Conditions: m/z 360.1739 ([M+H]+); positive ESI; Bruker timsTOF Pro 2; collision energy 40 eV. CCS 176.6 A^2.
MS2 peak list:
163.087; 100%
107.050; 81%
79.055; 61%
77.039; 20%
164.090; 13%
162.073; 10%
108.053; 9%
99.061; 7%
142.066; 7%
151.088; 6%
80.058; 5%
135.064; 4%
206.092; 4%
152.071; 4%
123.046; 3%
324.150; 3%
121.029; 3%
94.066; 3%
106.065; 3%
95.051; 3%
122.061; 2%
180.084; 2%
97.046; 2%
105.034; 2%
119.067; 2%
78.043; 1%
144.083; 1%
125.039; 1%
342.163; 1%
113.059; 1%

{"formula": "C16H23F2N3O4", "smiles": "Cc1noc(C2CC(O)C(CNC(=O)C(F)(F)C3CCOCC3)C2)n1"}
